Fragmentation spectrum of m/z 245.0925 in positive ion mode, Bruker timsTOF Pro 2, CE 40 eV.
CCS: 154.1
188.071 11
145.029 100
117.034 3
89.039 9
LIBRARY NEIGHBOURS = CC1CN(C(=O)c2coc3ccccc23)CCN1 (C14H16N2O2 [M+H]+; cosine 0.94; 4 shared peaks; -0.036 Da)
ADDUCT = [M+H]+
NEUTRAL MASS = 244.0848
FORMULA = C13H12N2O3
FRAGMENTS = 188.071 C11H10NO2+; 145.029 C9H5O2+; 117.034 C8H5O+; 89.039 C7H5+
SMILES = c12ccccc1c(C(=O)N1CCNC(=O)C1)co2
